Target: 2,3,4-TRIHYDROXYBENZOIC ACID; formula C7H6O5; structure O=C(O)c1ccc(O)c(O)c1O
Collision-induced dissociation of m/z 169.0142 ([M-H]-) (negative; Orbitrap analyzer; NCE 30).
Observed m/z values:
151.0035,100% [C7H3O4-];
169.0141,41% [C7H5O5-];
107.0137,36% [C6H3O2-];
125.0243,35% [C6H5O3-];
123.0087,32% [C6H3O3-];
69.0344,6%;
97.0294,6% [C5H5O2-];
95.0138,6% [C5H3O2-];
81.0344,5% [C5H5O-]
